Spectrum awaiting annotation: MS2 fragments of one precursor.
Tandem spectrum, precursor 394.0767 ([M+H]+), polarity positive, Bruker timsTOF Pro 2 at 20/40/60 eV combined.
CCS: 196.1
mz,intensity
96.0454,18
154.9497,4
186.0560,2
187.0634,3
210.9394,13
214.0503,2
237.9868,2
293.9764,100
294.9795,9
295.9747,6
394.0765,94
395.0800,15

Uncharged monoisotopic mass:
393.0688
Precursor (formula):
C17H21BrN3O3+
Main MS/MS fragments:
293.9764 C12H9BrNO3+, 210.9394 C8H4BrO2+, 154.9497 C6H4Br+, 96.0454 C5H6NO+
Which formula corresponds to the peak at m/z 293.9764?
C12H9BrNO3+
Which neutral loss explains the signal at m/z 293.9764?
C5H12N2
Give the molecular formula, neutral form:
C17H20BrN3O3
RDBE:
9
What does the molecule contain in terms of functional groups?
amide; secondary amine; benzene ring; pyrrolidine; aryl bromide
Elucidated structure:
Cc1cc(COc2ccc(C(=O)N(C)C3CCNC3)cc2Br)no1
